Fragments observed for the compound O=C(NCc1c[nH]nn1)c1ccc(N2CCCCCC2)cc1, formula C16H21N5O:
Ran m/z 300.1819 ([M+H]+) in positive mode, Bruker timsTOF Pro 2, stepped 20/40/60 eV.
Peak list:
Dominant (>30%): 202.123, 300.183
Intermediate (5-30%): 77.039, 104.050, 106.066, 120.045, 132.045, 149.072
Minor (<5%): 105.057
